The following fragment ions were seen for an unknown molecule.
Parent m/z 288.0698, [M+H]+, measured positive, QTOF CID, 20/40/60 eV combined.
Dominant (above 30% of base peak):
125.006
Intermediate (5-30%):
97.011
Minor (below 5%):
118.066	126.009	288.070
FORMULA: C15H13NO3S
SMILES: Cc1cscc1C(=O)N1CC(C(=O)O)c2ccccc21
